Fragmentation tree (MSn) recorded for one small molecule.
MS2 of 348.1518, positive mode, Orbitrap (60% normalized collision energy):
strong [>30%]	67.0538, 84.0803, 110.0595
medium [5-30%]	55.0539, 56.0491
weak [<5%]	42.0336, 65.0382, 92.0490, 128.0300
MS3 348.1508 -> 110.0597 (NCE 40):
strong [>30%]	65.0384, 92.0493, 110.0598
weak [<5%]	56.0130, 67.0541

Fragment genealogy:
C18H20F2N3O2+ -(C12H12F2N2O)-> C6H8NO+
{"adduct": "[M+H]+", "formula": "C18H19F2N3O2", "smiles": "Cc1cccc(OC2CCN(C(=O)Nc3c(F)cccc3F)CC2)n1"}
